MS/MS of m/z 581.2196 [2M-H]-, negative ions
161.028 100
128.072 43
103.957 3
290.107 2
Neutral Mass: 291.1140
Formula: C12H21NO5S
Fragments: 161.028 C6H9O3S-, 128.072 C6H10NO2-
Smiles: CC(C)(C)S(=O)(=O)CC(=O)N1CCC(C(=O)O)CC1
Instrument: Bruker timsTOF Pro 2
Collision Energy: 60 eV
Ccs: 240.2
